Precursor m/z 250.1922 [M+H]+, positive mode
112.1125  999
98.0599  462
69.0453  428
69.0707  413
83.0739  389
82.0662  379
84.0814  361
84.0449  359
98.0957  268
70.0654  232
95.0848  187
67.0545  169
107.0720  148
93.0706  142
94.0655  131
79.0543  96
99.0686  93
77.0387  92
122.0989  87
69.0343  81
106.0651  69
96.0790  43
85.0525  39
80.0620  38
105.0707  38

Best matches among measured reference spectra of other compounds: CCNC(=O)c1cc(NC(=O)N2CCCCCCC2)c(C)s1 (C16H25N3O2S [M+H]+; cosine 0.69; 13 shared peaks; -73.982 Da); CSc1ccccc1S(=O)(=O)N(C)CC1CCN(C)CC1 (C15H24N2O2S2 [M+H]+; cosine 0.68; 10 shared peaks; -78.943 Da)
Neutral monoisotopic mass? 249.1841
What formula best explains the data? C14H23N3O
Molecular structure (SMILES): CC(CC(=O)N1CCCCCCC1)n1ccnc1
Instrument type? Bruker timsTOF Pro 2
Which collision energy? 60 eV
Collision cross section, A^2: 161.6
